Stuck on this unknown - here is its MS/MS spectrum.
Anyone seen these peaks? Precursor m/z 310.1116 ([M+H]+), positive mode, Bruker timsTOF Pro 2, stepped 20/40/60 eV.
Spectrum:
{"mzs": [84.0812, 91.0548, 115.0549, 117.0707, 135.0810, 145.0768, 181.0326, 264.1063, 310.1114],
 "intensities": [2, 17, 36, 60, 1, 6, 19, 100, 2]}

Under [M+H]+, neutral M equals 310.1116 - 1.0073 = 309.1043 Da.
formula_candidates=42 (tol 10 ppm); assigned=C15H19NO4S; error=+2.7 ppm; rdbe=7
Fragments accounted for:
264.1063 C14H18NO2S+, loss of formic acid (or H2O + CO) (CH2O2)
181.0326 C9H9O2S+, loss of C6H11NO2
117.0707 C9H9+, loss of C6H11NO4S
115.0549 C9H7+, loss of C6H13NO4S
91.0548 C7H7+, loss of C8H13NO4S; benzyl/tropylium
Fragments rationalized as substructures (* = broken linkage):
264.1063 *C1C(C)CCN1S(=O)(=O)c1ccc2c(c1)CCC2
181.0326 *S(=O)(=O)c1ccc2c(c1)CCC2
117.0707 *c1ccc2c(c1)CCC2
115.0549 *c1ccc2c(c1)CCC2
Hence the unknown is O=S(=O)(c1ccc2c(c1)CCC2)N1CCC(C)C1C(=O)O, corresponding to C15H19NO4S.
